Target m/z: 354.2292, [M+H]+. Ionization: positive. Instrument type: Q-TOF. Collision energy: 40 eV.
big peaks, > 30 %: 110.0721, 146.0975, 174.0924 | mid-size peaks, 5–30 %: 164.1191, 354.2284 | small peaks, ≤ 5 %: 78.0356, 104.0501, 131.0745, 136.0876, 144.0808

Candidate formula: C20H27N5O. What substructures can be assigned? amide; aniline nitrogen; benzene ring; piperidine; pyrrolidine; imidazole. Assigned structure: C1CCN(c2cccc(C(=O)NC3CCN(c4nccn4C)CC3)c2)C1.
